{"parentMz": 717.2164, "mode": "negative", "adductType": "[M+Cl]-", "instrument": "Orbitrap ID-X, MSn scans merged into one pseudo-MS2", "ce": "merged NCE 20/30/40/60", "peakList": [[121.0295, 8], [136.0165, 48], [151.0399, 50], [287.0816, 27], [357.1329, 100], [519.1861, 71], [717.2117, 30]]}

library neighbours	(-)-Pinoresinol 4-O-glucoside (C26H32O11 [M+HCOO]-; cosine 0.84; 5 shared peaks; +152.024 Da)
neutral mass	682.2473
formula	C32H42O16
fragments	519.1861 C26H31O11-, 151.0399 C8H7O3-, 121.0295 C7H5O2-
rdbe	12
class	Lignans, neolignans and related compounds / Lignan glycosides
np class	Shikimates and Phenylpropanoids / Lignans / Furofuranoid lignans
name	Pinoresinol diglucoside
smiles	COc1cc(C2OCC3C(c4ccc(OC5OC(CO)C(O)C(O)C5O)c(OC)c4)OCC23)ccc1OC1OC(CO)C(O)C(O)C1O
reported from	Eucommia ulmoides, Sedum sarmentosum and 1 more
